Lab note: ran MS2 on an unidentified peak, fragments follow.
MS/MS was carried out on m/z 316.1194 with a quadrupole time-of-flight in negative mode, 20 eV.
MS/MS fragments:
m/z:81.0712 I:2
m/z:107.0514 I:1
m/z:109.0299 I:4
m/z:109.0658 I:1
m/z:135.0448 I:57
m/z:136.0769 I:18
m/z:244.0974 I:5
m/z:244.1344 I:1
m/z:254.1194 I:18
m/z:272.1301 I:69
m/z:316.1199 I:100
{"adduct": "[M-H]-", "formula": "C17H19NO5", "smiles": "CCc1oc(C(=O)Nc2cc(COC)cc(C(=O)O)c2)cc1C", "name": "3-(5-ethyl-4-methylfuran-2-amido)-5-(methoxymethyl)benzoic acid"}
